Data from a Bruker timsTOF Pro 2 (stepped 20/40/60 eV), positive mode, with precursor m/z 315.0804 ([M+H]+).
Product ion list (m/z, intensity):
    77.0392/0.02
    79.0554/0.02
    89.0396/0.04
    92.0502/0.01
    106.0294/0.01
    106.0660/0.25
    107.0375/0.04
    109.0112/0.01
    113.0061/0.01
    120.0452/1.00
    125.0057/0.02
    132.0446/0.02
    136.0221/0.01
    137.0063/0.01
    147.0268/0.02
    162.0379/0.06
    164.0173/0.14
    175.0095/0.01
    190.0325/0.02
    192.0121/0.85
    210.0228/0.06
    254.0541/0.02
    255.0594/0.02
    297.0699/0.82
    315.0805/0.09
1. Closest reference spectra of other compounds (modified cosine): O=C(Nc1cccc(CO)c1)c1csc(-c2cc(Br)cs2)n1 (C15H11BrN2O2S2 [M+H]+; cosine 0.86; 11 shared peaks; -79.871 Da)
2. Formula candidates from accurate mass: C16H14N2O3S (+1.9 ppm), C8H18N4O5S2 (+4.0 ppm), C11H14F4N2O2S (+6.1 ppm), C16H17ClF2S (+7.5 ppm); 68 CHNOPSFCl formulas within 10 ppm
3. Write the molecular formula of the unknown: C16H14N2O3S
4. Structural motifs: amide; alcohol; benzene ring; furan; thiazole
5. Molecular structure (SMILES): Cc1ccc(-c2nc(C(=O)Nc3cccc(CO)c3)cs2)o1
6. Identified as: N-[3-(hydroxymethyl)phenyl]-2-(5-methylfuran-2-yl)-1,3-thiazole-4-carboxamide
